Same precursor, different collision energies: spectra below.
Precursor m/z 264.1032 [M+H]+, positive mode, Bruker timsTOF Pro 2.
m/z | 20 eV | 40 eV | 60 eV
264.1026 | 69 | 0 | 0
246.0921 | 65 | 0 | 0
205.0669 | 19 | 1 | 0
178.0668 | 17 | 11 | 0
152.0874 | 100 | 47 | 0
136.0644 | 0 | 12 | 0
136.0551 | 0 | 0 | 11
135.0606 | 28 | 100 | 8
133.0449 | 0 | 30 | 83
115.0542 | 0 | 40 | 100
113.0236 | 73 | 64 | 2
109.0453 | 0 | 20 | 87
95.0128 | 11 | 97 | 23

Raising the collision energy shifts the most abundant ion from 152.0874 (C9H11FN+) to 115.0542 (C9H7+).
Fragments	246.0921 C14H13FNO2+; 178.0668 C10H9FNO+; 152.0874 C9H11FN+; 136.0551 C8H7FN+; 135.0606 C9H8F+; 133.0449 C9H6F+; 115.0542 C9H7+; 113.0236 C5H5O3+
Formula	C14H14FNO3
Smiles	O=C(O)C1(C(=O)NC2CC2c2cccc(F)c2)CC1
